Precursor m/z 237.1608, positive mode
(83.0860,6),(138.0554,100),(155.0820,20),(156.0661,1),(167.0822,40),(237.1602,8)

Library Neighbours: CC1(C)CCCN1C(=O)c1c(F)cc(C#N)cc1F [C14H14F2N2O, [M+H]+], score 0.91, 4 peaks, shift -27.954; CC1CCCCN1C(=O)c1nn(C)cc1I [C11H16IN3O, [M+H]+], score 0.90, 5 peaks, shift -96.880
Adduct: [M+H-H2O]+
Candidate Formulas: C10H23FN2O4 (-0.4 ppm), C13H22N2O3 (+4.1 ppm), C11H19FN6 (-5.6 ppm), C13H22F4 (-6.6 ppm), C7H23N6O2P (+8.2 ppm); 7 CHNOPSFCl formulas within 10 ppm
Formula: C13H22N2O3
Fragments: 167.0822 C8H11N2O2+, 155.0820 C7H11N2O2+, 138.0554 C7H8NO2+, 83.0860 C6H11+
Smiles: CC(C)c1ocnc1C(=O)NCC(C)(O)C(C)C
Name: N-(2-hydroxy-2,3-dimethylbutyl)-5-(propan-2-yl)-1,3-oxazole-4-carboxamide
Instrument: Bruker timsTOF Pro 2
Collision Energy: 20 eV
Ccs: 151.7
